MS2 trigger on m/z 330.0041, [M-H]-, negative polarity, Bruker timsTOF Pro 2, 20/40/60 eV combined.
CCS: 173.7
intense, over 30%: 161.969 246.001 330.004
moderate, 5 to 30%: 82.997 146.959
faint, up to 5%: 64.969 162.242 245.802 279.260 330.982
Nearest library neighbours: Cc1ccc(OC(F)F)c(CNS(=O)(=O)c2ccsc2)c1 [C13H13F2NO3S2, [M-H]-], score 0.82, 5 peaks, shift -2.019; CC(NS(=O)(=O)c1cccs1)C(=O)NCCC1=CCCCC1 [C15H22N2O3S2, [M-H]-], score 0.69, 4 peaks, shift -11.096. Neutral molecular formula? C13H14ClNO3S2. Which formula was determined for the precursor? C13H13ClNO3S2-. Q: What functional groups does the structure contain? sulfonamide, benzene ring, thiophene, aryl chloride. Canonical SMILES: CCOc1cc(Cl)ccc1CNS(=O)(=O)c1ccsc1.
